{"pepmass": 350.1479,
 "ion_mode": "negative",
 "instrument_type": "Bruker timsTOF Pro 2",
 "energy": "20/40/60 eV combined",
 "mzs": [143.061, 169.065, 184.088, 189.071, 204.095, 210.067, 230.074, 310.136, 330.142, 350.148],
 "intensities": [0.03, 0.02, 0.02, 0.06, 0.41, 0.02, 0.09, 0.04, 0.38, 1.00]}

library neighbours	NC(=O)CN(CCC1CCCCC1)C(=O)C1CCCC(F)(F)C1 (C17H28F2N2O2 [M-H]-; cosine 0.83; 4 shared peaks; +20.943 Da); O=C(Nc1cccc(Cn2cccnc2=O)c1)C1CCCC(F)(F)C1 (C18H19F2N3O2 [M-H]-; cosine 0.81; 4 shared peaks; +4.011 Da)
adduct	[M-H]-
formula	C18H20F3N3O
smiles	c1c(NC(=O)C2CCC(F)(F)CC2)ccc(-n2nc(C)cc2C)c1F
